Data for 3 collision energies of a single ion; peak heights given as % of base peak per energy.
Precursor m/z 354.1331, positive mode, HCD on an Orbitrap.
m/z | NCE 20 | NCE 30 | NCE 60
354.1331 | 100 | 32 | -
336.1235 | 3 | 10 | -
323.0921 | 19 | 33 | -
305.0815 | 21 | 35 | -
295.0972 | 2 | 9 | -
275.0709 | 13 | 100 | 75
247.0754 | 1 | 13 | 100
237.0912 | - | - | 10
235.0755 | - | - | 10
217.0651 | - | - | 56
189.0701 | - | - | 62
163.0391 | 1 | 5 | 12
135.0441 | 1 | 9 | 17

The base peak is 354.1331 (C20H20NO5+) when the collision energy is low and 247.0754 (C17H11O2+) when it is high.
Q: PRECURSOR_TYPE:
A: [M+H]+
Q: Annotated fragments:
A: 323.0921 C19H15O5+; 305.0815 C19H13O4+; 275.0709 C18H11O3+; 247.0754 C17H11O2+; 237.0912 C16H13O2+; 217.0651 C16H9O+; 163.0391 C9H7O3+; 135.0441 C8H7O2+
Q: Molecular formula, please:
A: C20H19NO5
Q: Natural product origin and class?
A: Alkaloids; Tyrosine alkaloids; Isoquinoline alkaloids
Q: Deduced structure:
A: CN1Cc2c(ccc3c2OCO3)C2C(O)Cc3cc4c(cc3C21)OCO4
Q: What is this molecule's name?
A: Chelidonine
